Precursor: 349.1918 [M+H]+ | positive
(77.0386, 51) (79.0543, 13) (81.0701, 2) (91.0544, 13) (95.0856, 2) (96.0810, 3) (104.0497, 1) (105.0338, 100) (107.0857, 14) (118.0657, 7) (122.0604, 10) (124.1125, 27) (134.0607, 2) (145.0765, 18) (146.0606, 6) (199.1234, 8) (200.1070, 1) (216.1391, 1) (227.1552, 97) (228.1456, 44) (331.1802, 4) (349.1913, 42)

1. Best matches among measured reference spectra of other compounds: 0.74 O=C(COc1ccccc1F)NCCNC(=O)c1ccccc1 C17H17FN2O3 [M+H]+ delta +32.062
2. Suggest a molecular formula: C22H24N2O2
3. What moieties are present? amide, benzene ring, pyrrolidine
4. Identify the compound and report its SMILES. O=C(NCC1CC2(CCC2)CN1C(=O)c1ccccc1)c1ccccc1
5. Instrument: Bruker timsTOF Pro 2
6. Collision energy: 20/40/60 eV combined
7. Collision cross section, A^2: 189.3
